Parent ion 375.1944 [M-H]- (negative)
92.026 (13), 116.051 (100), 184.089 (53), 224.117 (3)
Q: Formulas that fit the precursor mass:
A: C23H27F3O (+0.7 ppm), C21H24N6O (+1.4 ppm), C20H28F4O2 (-2.3 ppm), C26H26F2 (+3.8 ppm), C16H32F3O4P (+7.0 ppm); 60 CHNOPSFCl formulas within 10 ppm
Q: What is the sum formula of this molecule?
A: C21H24N6O
Q: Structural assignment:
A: CCn1cc(C2NC(=O)CCC2Nc2ccnc(Cc3ccccc3)n2)cn1
Q: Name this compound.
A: (5R,6S)-5-[(2-benzylpyrimidin-4-yl)amino]-6-(1-ethyl-1H-pyrazol-4-yl)piperidin-2-one
Q: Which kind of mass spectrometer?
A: Bruker timsTOF Pro 2
Q: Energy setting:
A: 60 eV
Q: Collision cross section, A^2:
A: 190.8
